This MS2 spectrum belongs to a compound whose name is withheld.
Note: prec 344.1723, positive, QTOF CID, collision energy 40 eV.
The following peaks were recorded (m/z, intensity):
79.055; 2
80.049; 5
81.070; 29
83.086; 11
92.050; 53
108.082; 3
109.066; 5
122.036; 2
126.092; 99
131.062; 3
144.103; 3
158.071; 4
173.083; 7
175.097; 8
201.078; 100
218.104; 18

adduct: [M+H]+
formula: C17H21N5O3
smiles: O=C(Nc1cnn(Cc2cccnc2)c1)NC1CCC(C(=O)O)CC1
name: 4-[({1-[(pyridin-3-yl)methyl]-1H-pyrazol-4-yl}carbamoyl)amino]cyclohexane-1-carboxylic acid
